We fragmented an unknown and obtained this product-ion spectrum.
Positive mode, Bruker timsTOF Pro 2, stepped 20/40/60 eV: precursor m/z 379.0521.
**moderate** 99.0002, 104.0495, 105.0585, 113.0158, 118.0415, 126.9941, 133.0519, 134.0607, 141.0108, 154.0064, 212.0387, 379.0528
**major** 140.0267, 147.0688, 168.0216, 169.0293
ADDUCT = [M+H]+
FRAGMENTS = 168.0216 C8H7ClNO+; 154.0064 C7H5ClNO+; 141.0108 C7H6ClO+; 140.0267 C7H7ClN+; 113.0158 C6H6Cl+
FORMULA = C17H15ClN2O4S
RDBE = 11
GROUPS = lactam; aniline nitrogen; sulfonamide; benzene ring; aryl chloride
SMILES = O=C1NCCc2ccc(S(=O)(=O)N3CCOc4ccc(Cl)cc43)cc21
